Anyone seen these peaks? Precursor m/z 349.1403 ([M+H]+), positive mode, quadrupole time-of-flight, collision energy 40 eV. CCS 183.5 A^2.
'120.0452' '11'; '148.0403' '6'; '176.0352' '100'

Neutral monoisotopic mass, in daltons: 348.1321. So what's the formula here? C17H20N2O6. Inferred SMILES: COC(=O)C(O)C1CCN(C(=O)c2cccc3c2oc(=O)n3C)CC1.
